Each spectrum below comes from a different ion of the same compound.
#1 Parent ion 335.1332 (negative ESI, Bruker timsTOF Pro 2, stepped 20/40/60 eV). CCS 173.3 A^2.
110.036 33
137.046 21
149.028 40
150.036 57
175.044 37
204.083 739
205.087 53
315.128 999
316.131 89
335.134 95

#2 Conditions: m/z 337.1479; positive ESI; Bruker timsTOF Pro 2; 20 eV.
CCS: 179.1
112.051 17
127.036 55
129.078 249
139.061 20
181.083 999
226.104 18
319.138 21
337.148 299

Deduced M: 336.1405 from 335.1332 as [M-H]-, 336.1406 from 337.1479 as [M+H]+.
formula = C16H18F2N4O2
fragments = from the [M+H]+ precursor, 181.083 C11H11F2+; 129.078 C4H9N4O+; 127.036 C7H5F2+
name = 1-(2,4-difluorophenyl)-N-[2-(5-oxo-4,5-dihydro-1H-1,2,4-triazol-3-yl)ethyl]cyclopentane-1-carboxamide
smiles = O=C(NCCc1n[nH]c(=O)[nH]1)C1(c2ccc(F)cc2F)CCCC1
